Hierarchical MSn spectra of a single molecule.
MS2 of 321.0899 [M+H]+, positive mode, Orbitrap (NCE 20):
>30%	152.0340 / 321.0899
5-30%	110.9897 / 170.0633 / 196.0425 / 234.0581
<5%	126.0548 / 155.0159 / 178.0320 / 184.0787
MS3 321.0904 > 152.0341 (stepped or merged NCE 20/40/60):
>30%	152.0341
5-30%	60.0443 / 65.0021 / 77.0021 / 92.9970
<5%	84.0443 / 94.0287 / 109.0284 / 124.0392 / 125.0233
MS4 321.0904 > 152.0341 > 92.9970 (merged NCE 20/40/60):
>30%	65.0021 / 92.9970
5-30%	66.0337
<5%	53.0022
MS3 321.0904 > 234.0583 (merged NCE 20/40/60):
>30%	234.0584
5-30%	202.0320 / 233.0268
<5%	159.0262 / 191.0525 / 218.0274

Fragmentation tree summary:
C15H17N2O4S+ -(C8H11NOS)-> C7H6NO3+ -(C2H5NO)-> C5HO2+
1. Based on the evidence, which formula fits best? C15H16N2O4S
2. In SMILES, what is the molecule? COc1cc(=O)[nH]cc1C(=O)N1CCOC(c2ccsc2)C1
